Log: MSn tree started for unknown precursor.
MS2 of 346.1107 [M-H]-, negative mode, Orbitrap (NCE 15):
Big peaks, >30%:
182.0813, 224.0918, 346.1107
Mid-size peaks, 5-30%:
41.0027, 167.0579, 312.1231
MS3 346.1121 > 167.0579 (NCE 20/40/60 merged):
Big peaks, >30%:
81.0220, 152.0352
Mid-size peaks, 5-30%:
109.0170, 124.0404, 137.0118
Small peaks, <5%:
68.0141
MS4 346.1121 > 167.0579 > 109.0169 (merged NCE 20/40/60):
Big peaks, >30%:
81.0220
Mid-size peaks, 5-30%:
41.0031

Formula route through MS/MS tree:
C18H20NO4S- -(C10H11OS)-> C8H9NO3- -(C3H6O)-> C5H3NO2-
FORMULA	C18H21NO4S
SMILES	COc1cc(NC(=O)CSCc2ccccc2)cc(OC)c1OC
NAME	2-(benzylsulfanyl)-N-(3,4,5-trimethoxyphenyl)acetamide
